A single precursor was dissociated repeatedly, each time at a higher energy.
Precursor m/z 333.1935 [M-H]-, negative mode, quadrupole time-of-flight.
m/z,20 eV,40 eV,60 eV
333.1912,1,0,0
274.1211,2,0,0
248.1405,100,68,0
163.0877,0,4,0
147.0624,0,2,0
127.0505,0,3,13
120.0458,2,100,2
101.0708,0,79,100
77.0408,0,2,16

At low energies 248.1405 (C13H18N3O2-) dominates the spectrum; 101.0708 (C4H9N2O-) does so at high energies.
{"fragments": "248.1405 C13H18N3O2-; 127.0505 C5H7N2O2-; 120.0458 C7H6NO-; 101.0708 C4H9N2O-; 77.0408 C6H5-", "formula": "C17H26N4O3", "smiles": "CC(C)(NC(=O)NCCC)C(=O)NCCNC(=O)c1ccccc1"}
